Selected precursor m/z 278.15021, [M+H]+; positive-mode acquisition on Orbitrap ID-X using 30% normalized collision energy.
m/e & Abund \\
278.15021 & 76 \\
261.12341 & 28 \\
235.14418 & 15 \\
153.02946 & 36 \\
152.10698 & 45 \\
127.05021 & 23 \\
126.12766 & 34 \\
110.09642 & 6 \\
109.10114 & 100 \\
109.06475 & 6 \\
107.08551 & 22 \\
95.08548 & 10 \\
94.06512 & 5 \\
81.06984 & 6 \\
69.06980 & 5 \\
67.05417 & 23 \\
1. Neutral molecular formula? C14H19N3O3
2. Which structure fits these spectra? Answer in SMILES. CC1(C)CC2CN(C(=O)Cc3cc(=O)[nH]c(=O)[nH]3)CC21
